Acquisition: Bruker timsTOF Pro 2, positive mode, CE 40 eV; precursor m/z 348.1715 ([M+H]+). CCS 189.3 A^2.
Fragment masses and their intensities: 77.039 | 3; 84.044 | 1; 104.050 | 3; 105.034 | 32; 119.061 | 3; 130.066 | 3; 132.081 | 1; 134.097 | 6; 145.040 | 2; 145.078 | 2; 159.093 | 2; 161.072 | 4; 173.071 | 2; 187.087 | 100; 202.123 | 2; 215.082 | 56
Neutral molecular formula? C21H21N3O2
Which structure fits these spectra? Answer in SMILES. CC1CN(C(=O)CCCc2nnc(-c3ccccc3)o2)c2ccccc21
